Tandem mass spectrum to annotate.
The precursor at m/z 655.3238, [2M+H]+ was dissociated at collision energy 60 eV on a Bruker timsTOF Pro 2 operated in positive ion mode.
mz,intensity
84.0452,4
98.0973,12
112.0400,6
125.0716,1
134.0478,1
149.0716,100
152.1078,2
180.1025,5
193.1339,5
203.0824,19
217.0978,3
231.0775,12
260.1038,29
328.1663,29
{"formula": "C18H21N3O3", "smiles": "c1cccc2nc(N(C)C(=O)C3CC(=O)N(C4CCCC4)C3)oc12"}
